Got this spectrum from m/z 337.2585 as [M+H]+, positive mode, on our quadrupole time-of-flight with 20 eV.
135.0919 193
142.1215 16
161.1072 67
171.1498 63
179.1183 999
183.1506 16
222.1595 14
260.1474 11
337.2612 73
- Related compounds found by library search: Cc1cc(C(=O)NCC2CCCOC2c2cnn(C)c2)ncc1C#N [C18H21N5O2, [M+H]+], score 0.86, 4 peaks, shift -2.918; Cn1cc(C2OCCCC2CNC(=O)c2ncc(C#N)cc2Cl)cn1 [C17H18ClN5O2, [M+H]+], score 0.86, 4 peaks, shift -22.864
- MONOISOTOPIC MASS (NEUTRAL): 336.2525
- Molecular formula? C18H32N4O2
- Peak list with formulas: 179.1183 C10H15N2O+, 171.1498 C9H19N2O+, 161.1072 C10H13N2+, 135.0919 C8H11N2+
- Structure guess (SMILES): O1CCCC(CNCCN2CCOC(C)(C)C2)C1c1cnn(C)c1
- Name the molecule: [2-(2,2-dimethylmorpholin-4-yl)ethyl]({[(2R,3S)-2-(1-methyl-1H-pyrazol-4-yl)oxan-3-yl]methyl})amine
